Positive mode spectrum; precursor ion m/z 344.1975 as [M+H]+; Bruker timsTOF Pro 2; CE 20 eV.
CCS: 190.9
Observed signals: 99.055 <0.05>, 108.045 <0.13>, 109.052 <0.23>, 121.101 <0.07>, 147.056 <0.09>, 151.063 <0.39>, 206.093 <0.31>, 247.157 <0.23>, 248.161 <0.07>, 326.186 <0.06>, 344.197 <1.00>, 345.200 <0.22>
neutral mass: 343.1896
precursor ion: C19H26N3O3+
fragments: 247.157 C15H21NO2+, 206.093 C10H12N3O2+, 151.063 C8H9NO2+, 109.052 C6H7NO+, 108.045 C6H6NO+
formula: C19H25N3O3
smiles: Cc1nnc(COc2ccc(NC(=O)CCC3CCCCC3)cc2)o1
